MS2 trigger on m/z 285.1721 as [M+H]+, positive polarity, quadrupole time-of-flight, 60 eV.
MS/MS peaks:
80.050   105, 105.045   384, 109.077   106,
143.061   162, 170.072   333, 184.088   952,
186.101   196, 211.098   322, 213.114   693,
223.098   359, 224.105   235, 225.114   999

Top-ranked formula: C16H20N4O
Molecular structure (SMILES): C1CC(OC)CN1c1nc(-c2ccncc2)nc(C)c1C
